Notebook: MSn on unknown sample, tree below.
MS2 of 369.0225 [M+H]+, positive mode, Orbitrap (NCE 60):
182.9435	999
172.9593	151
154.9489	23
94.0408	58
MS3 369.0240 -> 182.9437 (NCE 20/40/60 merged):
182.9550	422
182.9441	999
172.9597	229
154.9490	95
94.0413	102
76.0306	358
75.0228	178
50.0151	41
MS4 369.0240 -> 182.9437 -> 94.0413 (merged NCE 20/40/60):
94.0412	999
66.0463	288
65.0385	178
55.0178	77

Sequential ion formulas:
C18H14BrN2O2+ -(C11H10N2O)-> C7H4BrO+
FORMULA	C18H13BrN2O2
SMILES	C(=O)(c1ccc(Br)cc1)N1CCc2cc(-c3ccno3)ccc21
NAME	1-(4-BROMOBENZOYL)-5-(1,2-OXAZOL-5-YL)-2,3-DIHYDRO-1H-INDOLE
